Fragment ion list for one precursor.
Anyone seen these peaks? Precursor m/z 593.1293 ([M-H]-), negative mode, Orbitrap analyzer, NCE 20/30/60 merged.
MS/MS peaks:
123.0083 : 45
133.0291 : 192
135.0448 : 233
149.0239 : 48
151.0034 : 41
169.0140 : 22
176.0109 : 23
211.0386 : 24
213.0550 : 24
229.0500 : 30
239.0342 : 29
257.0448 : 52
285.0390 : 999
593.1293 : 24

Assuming [M-H]-, subtracting the adduct gives 593.1293 + 1.0073 = 594.1366 Da for the neutral.
Neutral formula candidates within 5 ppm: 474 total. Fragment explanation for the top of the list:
C25H27ClN4O11 +0.2 ppm, 100%
C22H30N2O15S -0.2 ppm, 100%
C24H27N4O12P +0.5 ppm, 100%
C30H26O13 -1.3 ppm, 99%
Fragment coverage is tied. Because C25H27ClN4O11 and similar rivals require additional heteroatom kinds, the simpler C30H26O13 is chosen (-1.3 ppm; RDBE 18).
Annotated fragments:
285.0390 C15H9O6-, loss of C15H16O7
257.0448 C14H9O5-, loss of C16H16O8
149.0239 C8H5O3-, loss of C22H20O10
135.0448 C8H7O2-, loss of C22H18O11
133.0291 C8H5O2-, loss of C22H20O11
Which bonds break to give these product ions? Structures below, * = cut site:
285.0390 *Oc1ccc2c(=O)cc(-c3ccc(O)c(O)c3)oc2c1O
Final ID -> O=C(C=Cc1ccc(O)cc1)OCC1OC(Oc2ccc3c(=O)cc(-c4ccc(O)c(O)c4)oc3c2O)C(O)C(O)C1O | C30H26O13
What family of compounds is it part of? Flavonoid glycosides
